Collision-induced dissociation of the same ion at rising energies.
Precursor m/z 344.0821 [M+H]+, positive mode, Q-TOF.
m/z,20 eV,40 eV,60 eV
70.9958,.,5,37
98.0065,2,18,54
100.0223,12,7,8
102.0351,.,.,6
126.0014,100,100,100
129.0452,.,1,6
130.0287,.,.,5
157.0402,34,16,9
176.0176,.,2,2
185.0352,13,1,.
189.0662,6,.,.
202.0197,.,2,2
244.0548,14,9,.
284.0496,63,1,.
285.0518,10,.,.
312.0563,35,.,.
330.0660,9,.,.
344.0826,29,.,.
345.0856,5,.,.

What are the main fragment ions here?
312.0563 C14H10N5O2S+, 185.0352 C10H5N2O2+, 157.0402 C9H5N2O+, 126.0014 C5H4NOS+, 100.0223 C4H6NS+, 98.0065 C4H4NS+
Formula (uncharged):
C15H13N5O3S
Translate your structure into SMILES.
COC(=O)c1cn(-c2cccc(NC(=O)c3scnc3C)c2)nn1
